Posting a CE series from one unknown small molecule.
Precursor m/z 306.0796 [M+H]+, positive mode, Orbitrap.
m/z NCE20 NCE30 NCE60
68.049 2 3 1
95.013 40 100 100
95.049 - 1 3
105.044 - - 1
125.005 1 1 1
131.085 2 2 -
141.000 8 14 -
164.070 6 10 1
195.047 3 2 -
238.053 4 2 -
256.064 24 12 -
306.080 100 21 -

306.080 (C15H16NO4S+) dominates at low energy and 95.013 (C5H3O2+) at high energy.
For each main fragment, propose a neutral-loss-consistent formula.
164.070 C9H10NO2+; 141.000 C6H5O2S+; 95.013 C5H3O2+
Proposed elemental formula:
C15H15NO4S
Structure, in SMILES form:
O=C(c1ccco1)N1CCC(S(=O)(=O)c2ccccc2)C1
